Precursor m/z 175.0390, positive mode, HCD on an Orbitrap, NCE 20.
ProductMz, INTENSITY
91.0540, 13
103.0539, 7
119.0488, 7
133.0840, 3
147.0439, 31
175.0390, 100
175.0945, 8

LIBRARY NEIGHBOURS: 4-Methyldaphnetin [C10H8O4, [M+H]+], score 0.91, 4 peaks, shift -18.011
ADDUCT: [M+H-H2O]+
FORMULA: C10H8O4
FRAGMENTS: 147.0439 C9H7O2+, 119.0488 C8H7O+, 103.0539 C8H7+, 91.0540 C7H7+
NEUTRAL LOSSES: CO (carbon monoxide) to 147.0439
SMILES: O=C(O)c1oc2ccccc2c1CO
